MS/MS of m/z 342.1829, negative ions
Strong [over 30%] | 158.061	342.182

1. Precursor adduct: [M-H]-
2. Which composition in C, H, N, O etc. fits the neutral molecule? C19H25N3O3
3. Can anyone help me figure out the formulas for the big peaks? 158.061 C10H8NO-
4. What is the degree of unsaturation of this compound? 9
5. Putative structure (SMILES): CCN(CC)C(=O)CCCNC(=O)Cc1cc2ccccc2c(=O)[nH]1
6. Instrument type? Bruker timsTOF Pro 2
7. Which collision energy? 20 eV
8. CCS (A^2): 190.8
